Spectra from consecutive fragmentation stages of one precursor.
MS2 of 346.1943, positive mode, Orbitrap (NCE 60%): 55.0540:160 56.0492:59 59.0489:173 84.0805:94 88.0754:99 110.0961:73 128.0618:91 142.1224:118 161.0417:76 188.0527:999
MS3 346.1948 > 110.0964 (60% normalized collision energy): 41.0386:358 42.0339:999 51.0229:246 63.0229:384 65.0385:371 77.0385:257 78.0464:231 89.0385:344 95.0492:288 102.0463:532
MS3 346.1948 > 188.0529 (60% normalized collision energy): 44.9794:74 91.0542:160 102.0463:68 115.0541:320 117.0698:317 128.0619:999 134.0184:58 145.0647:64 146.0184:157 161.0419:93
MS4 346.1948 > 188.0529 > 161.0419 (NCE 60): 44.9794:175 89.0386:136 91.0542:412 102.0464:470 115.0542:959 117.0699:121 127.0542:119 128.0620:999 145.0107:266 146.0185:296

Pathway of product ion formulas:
C19H28N3OS+ -(C12H16N2OS)-> C7H12N+
C19H28N3OS+ -(C8H18N2O)-> C11H10NS+ -(CHN)-> C10H9S+
Q: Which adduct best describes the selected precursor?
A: [M+H]+
Q: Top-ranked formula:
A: C19H27N3OS
Q: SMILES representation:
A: COCCN1CCC(NCc2ccc(-c3scnc3C)cc2)CC1
